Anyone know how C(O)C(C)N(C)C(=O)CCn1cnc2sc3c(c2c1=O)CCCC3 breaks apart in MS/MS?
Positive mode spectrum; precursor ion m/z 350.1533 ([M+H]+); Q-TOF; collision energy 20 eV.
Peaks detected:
(72.0809,6)
(90.0916,3)
(126.0921,43)
(144.1026,48)
(197.1283,2)
(207.0591,13)
(261.0700,100)
(263.0675,7)
(350.1539,29)
Ion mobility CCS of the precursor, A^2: 185.6
